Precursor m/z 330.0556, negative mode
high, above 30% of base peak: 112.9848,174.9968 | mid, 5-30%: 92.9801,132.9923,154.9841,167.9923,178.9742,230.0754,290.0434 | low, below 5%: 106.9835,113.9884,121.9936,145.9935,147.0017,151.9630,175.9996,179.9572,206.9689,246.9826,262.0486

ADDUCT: [M-H]-
CANDIDATE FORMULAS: C13H15F2N3OS2 (+1.3 ppm), C11H16ClF2NO6 (-1.6 ppm), C8H16ClFN5O4P (+4.9 ppm); 80 CHNOPSFCl formulas within 10 ppm
FORMULA: C13H15F2N3OS2
SMILES: CC(C)(C)c1nnc(CNC(=O)c2ccsc2C(F)F)s1
INSTRUMENT: Bruker timsTOF Pro 2
COLLISION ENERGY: 40 eV
CCS: 177.3
